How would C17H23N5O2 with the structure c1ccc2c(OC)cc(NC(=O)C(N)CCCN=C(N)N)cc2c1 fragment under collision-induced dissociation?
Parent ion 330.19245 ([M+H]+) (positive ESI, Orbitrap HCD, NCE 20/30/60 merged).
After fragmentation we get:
MAJOR (above 30% of base peak): 70.06497. MODERATE (5-30%): 60.05558; 112.08690; 157.10844; 174.09164; 254.11795; 313.16648; 330.19263. MINOR (below 5%): 115.08662; 140.08192; 270.16061; 271.14472.
